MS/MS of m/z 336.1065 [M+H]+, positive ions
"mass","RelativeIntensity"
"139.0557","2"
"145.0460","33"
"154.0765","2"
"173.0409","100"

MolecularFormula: C17H18FNO3S. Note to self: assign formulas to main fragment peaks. 145.0460 C10H6F+. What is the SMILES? CS(=O)(=O)C1CCCN(C(=O)c2ccc(F)c3ccccc23)C1. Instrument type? Bruker timsTOF Pro 2. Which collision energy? 40 eV. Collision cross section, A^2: 170.7.
